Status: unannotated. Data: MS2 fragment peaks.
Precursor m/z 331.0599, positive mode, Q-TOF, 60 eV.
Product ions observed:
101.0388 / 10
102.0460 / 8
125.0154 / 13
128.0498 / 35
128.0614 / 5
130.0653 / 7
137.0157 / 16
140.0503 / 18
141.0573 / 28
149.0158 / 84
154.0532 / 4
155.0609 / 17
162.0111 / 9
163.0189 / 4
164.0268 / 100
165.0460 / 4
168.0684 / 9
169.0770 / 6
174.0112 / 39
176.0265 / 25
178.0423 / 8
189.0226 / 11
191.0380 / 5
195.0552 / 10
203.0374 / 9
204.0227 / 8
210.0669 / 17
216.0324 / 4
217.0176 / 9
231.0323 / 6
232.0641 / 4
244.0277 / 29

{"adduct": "[M+H]+", "formula": "C15H11ClN4O3", "groups": "phenol, benzene ring, pyrimidine, aryl chloride", "smiles": "Cn1c(=O)[nH]c(=O)c2nc(C=Cc3ccc(Cl)cc3)c(O)nc21", "name": "6-[2-(4-chlorophenyl)ethenyl]-7-hydroxy-1-methyl-1,2,3,4-tetrahydropteridine-2,4-dione"}
